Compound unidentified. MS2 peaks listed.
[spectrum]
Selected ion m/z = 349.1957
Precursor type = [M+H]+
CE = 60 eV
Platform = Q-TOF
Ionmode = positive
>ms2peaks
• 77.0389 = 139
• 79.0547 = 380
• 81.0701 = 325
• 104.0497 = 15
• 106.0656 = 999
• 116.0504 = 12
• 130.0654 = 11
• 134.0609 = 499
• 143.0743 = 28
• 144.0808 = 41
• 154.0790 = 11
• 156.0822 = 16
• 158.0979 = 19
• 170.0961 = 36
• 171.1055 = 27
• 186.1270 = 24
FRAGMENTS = 134.0609 C8H8NO+; 106.0656 C7H8N+; 81.0701 C6H9+; 79.0547 C6H7+; 77.0389 C6H5+
FORMULA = C19H28N2O2S
SMILES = COC1CCC(Nc2cccc(C(=O)N3CCSCC3)c2C)CC1
NAME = N-(4-methoxycyclohexyl)-2-methyl-3-(thiomorpholine-4-carbonyl)aniline
